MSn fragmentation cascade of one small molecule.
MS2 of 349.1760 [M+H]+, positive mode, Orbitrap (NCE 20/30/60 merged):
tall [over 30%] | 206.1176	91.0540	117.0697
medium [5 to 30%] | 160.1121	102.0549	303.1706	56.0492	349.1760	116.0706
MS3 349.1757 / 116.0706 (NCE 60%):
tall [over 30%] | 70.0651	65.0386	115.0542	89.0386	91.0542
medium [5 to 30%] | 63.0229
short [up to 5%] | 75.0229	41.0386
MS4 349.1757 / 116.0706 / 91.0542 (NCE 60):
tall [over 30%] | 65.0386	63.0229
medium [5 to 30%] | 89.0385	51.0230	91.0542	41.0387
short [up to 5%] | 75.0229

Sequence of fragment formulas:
C18H25N2O5+, minus C13H15NO3 gives C5H10NO2+
Give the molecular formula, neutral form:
C18H24N2O5
Assigned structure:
CC(NC(CCc1ccccc1)C(=O)O)C(=O)N1CCCC1C(=O)O
Proposed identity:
Enalaprilat
